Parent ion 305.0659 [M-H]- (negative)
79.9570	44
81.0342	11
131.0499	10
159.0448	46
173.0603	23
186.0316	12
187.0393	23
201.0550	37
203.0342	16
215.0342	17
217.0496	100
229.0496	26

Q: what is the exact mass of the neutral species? 306.0740
Formulas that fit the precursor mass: C7H17F2N4O3PS (+1.5 ppm), C15H14O7 (-2.5 ppm), C14H17F3S2 (+2.6 ppm), C11H16ClFN4OS (+4.7 ppm); 31 CHNOPSFCl formulas within 5 ppm
So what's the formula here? C15H14O7
For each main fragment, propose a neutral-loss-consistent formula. 229.0496 C13H9O4-; 217.0496 C12H9O4-; 201.0550 C12H9O3-; 187.0393 C11H7O3-; 159.0448 C10H7O2-
Which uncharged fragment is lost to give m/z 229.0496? C2H4O3
So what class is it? Isocoumarins and derivatives
Q: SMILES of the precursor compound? COC(C=Cc1c(O)cc2cc(C)oc(=O)c2c1O)C(=O)O
Instrument: Orbitrap ID-X
Collision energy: NCE 60
